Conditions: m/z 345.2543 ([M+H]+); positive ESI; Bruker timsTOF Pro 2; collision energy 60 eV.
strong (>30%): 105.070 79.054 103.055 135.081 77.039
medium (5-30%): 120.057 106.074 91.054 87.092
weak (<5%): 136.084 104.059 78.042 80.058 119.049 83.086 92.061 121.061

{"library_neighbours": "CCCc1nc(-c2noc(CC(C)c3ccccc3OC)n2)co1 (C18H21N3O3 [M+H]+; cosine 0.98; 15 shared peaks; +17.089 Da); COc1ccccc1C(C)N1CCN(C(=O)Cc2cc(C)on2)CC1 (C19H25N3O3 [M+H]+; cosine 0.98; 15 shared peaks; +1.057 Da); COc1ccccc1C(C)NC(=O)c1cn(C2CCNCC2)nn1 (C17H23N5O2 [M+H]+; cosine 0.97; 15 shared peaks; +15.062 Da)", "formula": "C21H32N2O2", "diagnostic_ions": "91.054 = benzyl/tropylium, 77.039 = phenyl", "smiles": "COc1ccccc1C(C)N1CCN(C(=O)CC(C)(C)C2CC2)CC1"}
